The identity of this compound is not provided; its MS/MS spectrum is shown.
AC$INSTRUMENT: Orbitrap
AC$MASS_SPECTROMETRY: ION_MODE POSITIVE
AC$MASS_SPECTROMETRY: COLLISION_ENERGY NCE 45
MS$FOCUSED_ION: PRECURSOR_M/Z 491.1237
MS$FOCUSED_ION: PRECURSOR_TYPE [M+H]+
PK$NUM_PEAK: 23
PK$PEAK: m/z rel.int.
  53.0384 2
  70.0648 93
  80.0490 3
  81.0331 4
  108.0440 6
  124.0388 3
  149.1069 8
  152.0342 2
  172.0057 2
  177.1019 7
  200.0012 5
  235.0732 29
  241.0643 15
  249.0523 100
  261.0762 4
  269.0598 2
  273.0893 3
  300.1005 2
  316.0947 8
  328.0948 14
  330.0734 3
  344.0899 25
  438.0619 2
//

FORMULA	C24H21F3N2O4S
SMILES	O=C(Cn1cc(S(=O)(=O)N2CCCC2)ccc1=O)c1ccc(-c2cccc(C(F)(F)F)c2)cc1
NAME	TBOPP
